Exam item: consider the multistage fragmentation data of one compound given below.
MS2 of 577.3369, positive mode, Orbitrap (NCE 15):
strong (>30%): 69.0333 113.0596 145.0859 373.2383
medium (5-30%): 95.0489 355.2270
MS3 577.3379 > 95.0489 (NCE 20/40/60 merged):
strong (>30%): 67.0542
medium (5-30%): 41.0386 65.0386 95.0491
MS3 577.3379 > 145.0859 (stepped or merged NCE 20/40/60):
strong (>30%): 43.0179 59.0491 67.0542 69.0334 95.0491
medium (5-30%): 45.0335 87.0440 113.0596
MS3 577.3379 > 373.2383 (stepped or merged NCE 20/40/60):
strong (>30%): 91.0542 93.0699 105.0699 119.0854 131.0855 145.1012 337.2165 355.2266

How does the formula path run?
C32H49O9+ -(C26H42O8)-> C6H7O+
C32H49O9+ -(C25H36O6)-> C7H13O3+
C32H49O9+ -(C9H16O5)-> C23H33O4+
ADDUCT	[M+H]+
FORMULA	C32H48O9
CLASS	Lipids and lipid-like molecules > Steroids and steroid derivatives > Steroid lactones
SMILES	C(C)(=O)OC1CC2(O)C3CCC4CC(OC5CC(OC)C(O)C(C)O5)CCC4(C)C3CCC2(C)C1C1=CC(=O)OC1
NAME	Oleandrin
MAIN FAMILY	Apocynaceae
